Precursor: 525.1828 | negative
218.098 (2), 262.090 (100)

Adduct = [2M-H]-
Formula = C14H14FNO3
Instrument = Bruker timsTOF Pro 2
Collision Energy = 20 eV
Ccs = 221.1
